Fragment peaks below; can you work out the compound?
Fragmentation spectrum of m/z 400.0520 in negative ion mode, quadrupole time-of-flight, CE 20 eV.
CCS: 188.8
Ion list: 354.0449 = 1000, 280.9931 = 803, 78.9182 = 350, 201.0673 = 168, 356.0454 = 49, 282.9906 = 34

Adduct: [M+HCOO]-
Formula: C14H18BrN3O3
Groups: amide, alcohol, pyridine, piperidine, aryl bromide
Smiles: CNC(=O)CC1(O)CCCN(C(=O)c2ccncc2Br)C1
